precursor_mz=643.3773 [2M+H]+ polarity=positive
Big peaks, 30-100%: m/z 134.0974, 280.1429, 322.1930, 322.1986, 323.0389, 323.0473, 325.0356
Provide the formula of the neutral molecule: C17H24FN3O2
Inferred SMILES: COc1cc(F)cc(CN2CCC3C(C2)NC(=O)N3C(C)C)c1
Instrument: Bruker timsTOF Pro 2
Energy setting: 40/60 eV combined
CCS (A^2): 230.5
